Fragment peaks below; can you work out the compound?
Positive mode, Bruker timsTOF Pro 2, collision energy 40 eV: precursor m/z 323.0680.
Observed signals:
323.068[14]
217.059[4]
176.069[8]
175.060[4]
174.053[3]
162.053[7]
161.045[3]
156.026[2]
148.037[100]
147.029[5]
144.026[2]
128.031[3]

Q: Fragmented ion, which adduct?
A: [M+H]+
Q: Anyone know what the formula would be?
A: C12H13F3N2O3S
Q: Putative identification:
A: 2-methyl-4-[3-(trifluoromethyl)pyridine-4-carbonyl]-1lambda6-thiomorpholine-1,1-dione
Q: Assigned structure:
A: CC1CN(C(=O)c2ccncc2C(F)(F)F)CCS1(=O)=O
